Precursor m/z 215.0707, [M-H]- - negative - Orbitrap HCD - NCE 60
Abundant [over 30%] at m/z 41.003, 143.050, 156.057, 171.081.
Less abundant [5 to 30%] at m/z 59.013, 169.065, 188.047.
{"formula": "C13H12O3", "smiles": "O=C(O)CCc1ccc2ccccc2c1O", "name": "3-(1-hydroxynaphthalen-2-yl)propanoic acid"}
